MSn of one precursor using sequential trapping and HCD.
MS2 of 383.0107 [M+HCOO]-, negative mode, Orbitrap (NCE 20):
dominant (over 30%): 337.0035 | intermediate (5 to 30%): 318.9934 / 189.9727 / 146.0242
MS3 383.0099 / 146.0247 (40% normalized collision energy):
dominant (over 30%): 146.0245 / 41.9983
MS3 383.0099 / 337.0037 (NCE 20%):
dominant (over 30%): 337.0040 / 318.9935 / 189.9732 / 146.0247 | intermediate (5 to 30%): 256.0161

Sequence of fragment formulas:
C15H12ClN2O6S-, minus C7H8ClNO4S gives C8H4NO2-
C15H12ClN2O6S-, minus CH2O2 gives C14H10ClN2O4S-
{"formula": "C14H11ClN2O4S", "class": "Organoheterocyclic compounds > Isoindoles and derivatives > Isoindolines", "name": "chlorthalidone", "smiles": "OC1(c2ccc(Cl)c(S(N)(=O)=O)c2)NC(=O)c2ccccc21"}
